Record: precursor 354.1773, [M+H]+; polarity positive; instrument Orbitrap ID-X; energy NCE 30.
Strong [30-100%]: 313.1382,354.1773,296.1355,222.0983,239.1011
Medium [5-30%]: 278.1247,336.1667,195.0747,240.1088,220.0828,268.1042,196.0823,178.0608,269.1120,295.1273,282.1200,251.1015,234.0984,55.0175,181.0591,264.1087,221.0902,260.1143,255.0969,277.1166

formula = C15H23N5O5
fragments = 313.1382 C12H19N5O5+; 296.1355 C12H18N5O4+; 222.0983 C9H12N5O2+
rdbe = 7
smiles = C=CCOCC(O)Cn1c(NCC(C)O)nc2c1c(=O)[nH]c(=O)n2C
